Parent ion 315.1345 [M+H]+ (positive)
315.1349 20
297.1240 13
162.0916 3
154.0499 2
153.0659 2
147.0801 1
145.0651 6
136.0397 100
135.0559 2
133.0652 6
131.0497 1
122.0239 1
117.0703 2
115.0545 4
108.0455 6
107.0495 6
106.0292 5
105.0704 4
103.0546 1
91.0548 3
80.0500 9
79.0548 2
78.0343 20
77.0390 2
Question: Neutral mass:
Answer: 314.1267
Question: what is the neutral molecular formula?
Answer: C17H18N2O4
Question: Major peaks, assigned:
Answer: 297.1240 C17H17N2O3+, 136.0397 C7H6NO2+, 133.0652 C9H9O+, 80.0500 C5H6N+, 78.0343 C5H4N+
Question: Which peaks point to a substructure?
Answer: 91.0548 = benzyl/tropylium
Question: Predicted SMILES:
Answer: COc1ncccc1C(=O)NC1(CO)COc2ccccc2C1
Question: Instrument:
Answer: Bruker timsTOF Pro 2
Question: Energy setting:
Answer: stepped 20/40/60 eV
